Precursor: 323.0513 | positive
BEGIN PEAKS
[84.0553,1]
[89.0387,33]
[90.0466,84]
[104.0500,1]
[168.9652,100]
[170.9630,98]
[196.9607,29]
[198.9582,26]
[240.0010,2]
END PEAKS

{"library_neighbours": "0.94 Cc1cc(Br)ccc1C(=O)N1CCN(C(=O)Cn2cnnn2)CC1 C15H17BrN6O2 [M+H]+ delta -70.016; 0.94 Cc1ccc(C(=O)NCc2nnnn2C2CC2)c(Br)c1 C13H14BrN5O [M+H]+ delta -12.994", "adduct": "[M+H]+", "formula": "C13H15BrN4O", "precursor_ion": "C13H16BrN4O+", "rdbe": "8", "smiles": "Cc1ccc(Br)cc1C(=O)NCCn1cnnc1C", "instrument": "Bruker timsTOF Pro 2", "collision_energy": "60 eV", "ccs": "168.8"}
